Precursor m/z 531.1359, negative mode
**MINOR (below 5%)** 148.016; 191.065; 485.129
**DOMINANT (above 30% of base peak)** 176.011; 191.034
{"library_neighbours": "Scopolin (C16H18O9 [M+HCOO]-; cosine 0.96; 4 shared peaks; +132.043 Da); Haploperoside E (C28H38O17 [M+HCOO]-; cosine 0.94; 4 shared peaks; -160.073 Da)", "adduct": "[M+HCOO]-", "formula": "C21H26O13", "precursor_ion": "C22H27O15-", "np_class": "Shikimates and Phenylpropanoids / Coumarins / Simple coumarins", "smiles": "COc1cc2ccc(=O)oc2cc1OC1OC(COC2OCC(O)C(O)C2O)C(O)C(O)C1O", "name": "Fabiatrin", "instrument": "Orbitrap ID-X", "collision_energy": "merged NCE 15/20/60"}
